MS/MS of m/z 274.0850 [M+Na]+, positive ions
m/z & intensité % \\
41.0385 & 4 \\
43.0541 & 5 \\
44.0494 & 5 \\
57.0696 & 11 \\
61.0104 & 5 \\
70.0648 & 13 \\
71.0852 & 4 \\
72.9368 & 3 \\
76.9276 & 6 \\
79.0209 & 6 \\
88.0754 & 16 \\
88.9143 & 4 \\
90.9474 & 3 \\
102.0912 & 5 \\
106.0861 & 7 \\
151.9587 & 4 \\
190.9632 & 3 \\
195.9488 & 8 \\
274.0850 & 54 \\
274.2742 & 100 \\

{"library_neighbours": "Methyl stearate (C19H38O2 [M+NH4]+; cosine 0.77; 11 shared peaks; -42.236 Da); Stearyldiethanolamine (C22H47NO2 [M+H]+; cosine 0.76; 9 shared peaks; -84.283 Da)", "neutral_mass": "251.0958", "candidate_formulas": "C13H14FNO3 (0.0 ppm), C11H16F3NS (+0.9 ppm), C7H15FN5O2P (+4.1 ppm); 9 CHNOPSFCl formulas within 5 ppm", "formula": "C13H14FNO3", "fragments": "102.0912 C5H12NO+, 88.0754 C4H10NO+, 70.0648 C4H8N+, 57.0696 C4H9+, 44.0494 C2H6N+", "smiles": "O=C(O)C1CCCN(C(=O)c2ccccc2F)C1", "instrument": "Orbitrap ID-X, MSn scans merged into one pseudo-MS2", "collision_energy": "NCE 20/40/45/60 merged"}
